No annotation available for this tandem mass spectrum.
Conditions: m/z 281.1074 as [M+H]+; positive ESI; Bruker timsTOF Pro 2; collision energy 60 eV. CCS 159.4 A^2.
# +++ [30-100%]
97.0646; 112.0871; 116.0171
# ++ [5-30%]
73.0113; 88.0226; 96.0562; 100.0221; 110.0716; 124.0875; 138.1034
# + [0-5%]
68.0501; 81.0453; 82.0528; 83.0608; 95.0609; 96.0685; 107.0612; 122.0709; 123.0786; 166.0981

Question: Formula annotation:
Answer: C12H16N4O2S
Question: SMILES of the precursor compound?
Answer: Cc1csc(=O)n1CCC(=O)N(C)c1ccn(C)n1
